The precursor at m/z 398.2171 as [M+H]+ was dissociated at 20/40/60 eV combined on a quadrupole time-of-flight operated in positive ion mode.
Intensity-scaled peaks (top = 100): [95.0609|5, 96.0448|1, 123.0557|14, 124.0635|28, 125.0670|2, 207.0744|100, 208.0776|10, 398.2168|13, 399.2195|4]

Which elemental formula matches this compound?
C19H26F3N5O
Annotation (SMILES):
Cc1cccc(NCC2CCN(Cc3c(C)nn(C)c3OCC(F)(F)F)C2)n1
